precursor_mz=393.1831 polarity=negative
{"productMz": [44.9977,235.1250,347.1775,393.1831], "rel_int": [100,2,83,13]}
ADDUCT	[M+HCOO]-
CANDIDATE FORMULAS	C19H25FN2O3 (-0.1 ppm), C15H29F4O2P (+2.2 ppm), C16H26F2N2O4 (-3.4 ppm), C17H30FO4P (-4.8 ppm); 22 CHNOPSFCl formulas within 5 ppm
FORMULA	C19H25FN2O3
FRAGMENTS	347.1775 C19H24FN2O3-
RDBE	8
SMILES	O=C(NCc1ccc(F)cc1)C1CCN(C(=O)C2(O)CCCC2)CC1
NAME	N-[(4-fluorophenyl)methyl]-1-(1-hydroxycyclopentanecarbonyl)piperidine-4-carboxamide
INSTRUMENT	Orbitrap ID-X
COLLISION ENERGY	NCE 15
